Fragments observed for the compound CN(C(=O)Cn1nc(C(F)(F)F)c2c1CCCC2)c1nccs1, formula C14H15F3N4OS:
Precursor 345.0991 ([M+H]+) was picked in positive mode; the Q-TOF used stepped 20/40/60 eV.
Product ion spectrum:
86.006:18 C3H4NS+
115.033:32 C4H7N2S+
127.033:47 C5H7N2S+
155.028:100 C6H7N2OS+
183.073:22 C9H9F2N2+
203.079:30 C9H10F3N2+
231.074:14 C10H10F3N2O+
345.100:35 C14H16F3N4OS+
CCS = 169.1
